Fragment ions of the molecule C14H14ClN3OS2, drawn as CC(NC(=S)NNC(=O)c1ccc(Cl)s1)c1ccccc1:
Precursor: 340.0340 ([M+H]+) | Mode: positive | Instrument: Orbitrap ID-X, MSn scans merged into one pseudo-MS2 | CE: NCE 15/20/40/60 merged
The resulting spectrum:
INTENSE, > 30 % at m/z 176.9884 [C5H6ClN2OS+] / 144.9508 [C5H2ClOS+] / 118.9716 [C4H4ClS+] / 105.0697 [C8H9+] / 72.9838 / 59.0239 [CH3N2O+] / 235.9715 [C6H7ClN3OS2+] / 104.9559.
